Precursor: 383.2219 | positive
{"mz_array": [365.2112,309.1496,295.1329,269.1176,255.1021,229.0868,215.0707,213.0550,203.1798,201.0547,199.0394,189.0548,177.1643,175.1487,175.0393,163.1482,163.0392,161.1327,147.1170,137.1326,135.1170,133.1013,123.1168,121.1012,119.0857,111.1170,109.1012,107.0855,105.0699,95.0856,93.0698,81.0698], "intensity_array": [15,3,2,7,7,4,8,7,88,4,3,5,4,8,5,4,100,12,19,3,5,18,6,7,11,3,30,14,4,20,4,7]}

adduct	[M+H]+
candidate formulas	C24H30O4 (+0.6 ppm), C15H24F2N10 (-1.9 ppm), C16H34N2O6S (+2.3 ppm), C17H27F5N4 (-2.5 ppm), C19H30F4O3 (+4.0 ppm); 25 CHNOPSFCl formulas within 5 ppm
formula	C24H30O4
rdbe	10
np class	Shikimates and Phenylpropanoids; Coumarins
smiles	C=C1CCC2C(C)(C)C(O)CCC2(C)C1COc1ccc2ccc(=O)oc2c1
name	Gummosin
instrument	Orbitrap ID-X
collision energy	20% (normalized)
